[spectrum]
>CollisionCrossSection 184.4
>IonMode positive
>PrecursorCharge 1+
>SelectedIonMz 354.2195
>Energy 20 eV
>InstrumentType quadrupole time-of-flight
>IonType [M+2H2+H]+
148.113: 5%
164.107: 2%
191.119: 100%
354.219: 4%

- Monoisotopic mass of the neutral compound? 349.1824
- Top-ranked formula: C18H27N3O2S
- Annotated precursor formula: C18H32N3O2S+
- Give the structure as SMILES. CC(C)Sc1ccc(C(=O)NCCCN2CCCC2C(N)=O)cc1
